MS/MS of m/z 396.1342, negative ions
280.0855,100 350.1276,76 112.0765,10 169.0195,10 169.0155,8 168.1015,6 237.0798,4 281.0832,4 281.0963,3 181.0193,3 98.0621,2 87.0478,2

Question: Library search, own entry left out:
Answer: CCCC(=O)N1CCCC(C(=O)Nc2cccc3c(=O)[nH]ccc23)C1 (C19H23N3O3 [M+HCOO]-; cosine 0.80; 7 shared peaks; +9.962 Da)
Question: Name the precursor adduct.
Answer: [M+HCOO]-
Question: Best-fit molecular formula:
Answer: C17H22ClN3O3
Question: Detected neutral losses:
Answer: CH2O2 (formic acid from the adduct) to 350.1276
Question: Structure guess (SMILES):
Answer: C1C(C(=O)Nc2ccc(Cl)c(C(N)=O)c2)CCCN1C(=O)C(C)C
Question: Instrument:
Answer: Bruker timsTOF Pro 2
Question: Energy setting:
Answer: 40 eV
Question: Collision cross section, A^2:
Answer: 193.9
